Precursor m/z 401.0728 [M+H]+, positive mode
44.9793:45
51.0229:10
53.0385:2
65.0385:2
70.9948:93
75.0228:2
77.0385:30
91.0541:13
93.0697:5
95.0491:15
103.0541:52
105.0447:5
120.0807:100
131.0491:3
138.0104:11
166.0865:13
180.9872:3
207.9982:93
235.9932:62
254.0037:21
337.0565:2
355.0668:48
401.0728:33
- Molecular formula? C20H17ClN2O3S
- Determine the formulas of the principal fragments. 235.9932 C11H7ClNOS+, 207.9982 C10H7ClNS+, 120.0807 C8H10N+
- SMILES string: O=C(Cc1csc(-c2ccc(Cl)cc2)n1)NC(Cc1ccccc1)C(=O)O
- Which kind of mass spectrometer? Orbitrap ID-X, MSn scans merged into one pseudo-MS2
- Collision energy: NCE 20/30/40/60 merged
